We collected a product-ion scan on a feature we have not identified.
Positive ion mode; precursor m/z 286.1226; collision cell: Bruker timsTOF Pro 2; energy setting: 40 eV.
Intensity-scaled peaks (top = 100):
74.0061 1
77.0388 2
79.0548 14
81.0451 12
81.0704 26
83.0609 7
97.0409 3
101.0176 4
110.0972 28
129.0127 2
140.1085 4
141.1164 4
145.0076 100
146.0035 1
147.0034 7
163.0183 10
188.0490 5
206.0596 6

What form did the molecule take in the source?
[M+H]+
Neutral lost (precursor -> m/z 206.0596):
C6H8
Best-fit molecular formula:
C12H19N3O3S
Equivalents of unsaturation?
5
Functional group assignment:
sulfonamide; morpholine; imidazole
Candidate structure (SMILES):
Cn1cnc(S(=O)(=O)N2CCOC3(CCCC3)C2)c1
